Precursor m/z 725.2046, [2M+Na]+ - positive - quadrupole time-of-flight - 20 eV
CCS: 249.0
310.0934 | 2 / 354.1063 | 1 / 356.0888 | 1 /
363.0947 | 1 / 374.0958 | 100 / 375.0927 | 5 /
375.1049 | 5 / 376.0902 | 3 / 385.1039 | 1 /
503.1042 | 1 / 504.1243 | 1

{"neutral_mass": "351.1064", "formula": "C13H19F2N3O4S"}
